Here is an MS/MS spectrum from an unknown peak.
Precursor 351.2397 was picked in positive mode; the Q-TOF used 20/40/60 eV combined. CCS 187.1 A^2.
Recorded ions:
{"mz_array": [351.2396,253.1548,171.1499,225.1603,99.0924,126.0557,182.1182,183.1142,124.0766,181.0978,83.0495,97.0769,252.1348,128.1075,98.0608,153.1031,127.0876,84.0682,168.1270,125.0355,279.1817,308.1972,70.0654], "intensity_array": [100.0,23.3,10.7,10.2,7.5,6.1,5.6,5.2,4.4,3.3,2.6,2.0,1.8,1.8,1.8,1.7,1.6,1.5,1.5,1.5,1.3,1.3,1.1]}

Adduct [M+H]+ -> M = 351.2397 - 1.0073 = 350.2324 Da
Got 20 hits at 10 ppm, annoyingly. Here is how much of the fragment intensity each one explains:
C11H30N10OS -0.2 ppm, 100%
C18H30N4O3 +1.8 ppm, 100%
C13H31ClN8O +4.2 ppm, 88%
C12H31N8O2P +4.8 ppm, 95%
C11H27FN10O2 +6.2 ppm, 93%
Coverage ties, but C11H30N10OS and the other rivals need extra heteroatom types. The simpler C18H30N4O3 is right (+1.8 ppm; RDBE 6).
Formulas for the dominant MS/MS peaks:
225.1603 C12H21N2O2+, loss of C6H10N2O
183.1142 C9H15N2O2+, loss of C9H16N2O
182.1182 C10H16NO2+, loss of C8H15N3O
181.0978 C9H13N2O2+, loss of C9H18N2O
171.1499 C9H19N2O+, loss of C9H12N2O2
124.0766 C7H10NO+, loss of C11H21N3O2
99.0924 C5H11N2+, loss of C13H20N2O3
Bond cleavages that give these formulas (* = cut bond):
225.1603 *CCC(=O)N1CCN(CC2CCOC2)CC1
183.1142 *C(=O)CCc1nc(C(C)(C)C)no1
181.0978 *C(=O)CCc1nc(C(C)(C)C)no1
171.1499 *N1CCN(CC2CCOC2)CC1
The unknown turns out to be 3-(3-tert-butyl-1,2,4-oxadiazol-5-yl)-1-{4-[(oxolan-3-yl)methyl]piperazin-1-yl}propan-1-one; its formula is C18H30N4O3 and its SMILES is CC(C)(C)c1noc(CCC(=O)N2CCN(CC3CCOC3)CC2)n1.
